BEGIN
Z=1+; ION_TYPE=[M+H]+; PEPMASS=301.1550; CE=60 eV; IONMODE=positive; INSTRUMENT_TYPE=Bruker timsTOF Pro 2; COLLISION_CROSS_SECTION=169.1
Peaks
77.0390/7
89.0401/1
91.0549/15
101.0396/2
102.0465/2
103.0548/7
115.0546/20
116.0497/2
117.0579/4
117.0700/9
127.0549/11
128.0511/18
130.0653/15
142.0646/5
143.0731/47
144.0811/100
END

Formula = C17H20N2O3
Smiles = O=C(O)C1CCCN(C(=O)Cn2cc(C)c3ccccc32)C1
Name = 1-[2-(3-methyl-1H-indol-1-yl)acetyl]piperidine-3-carboxylic acid
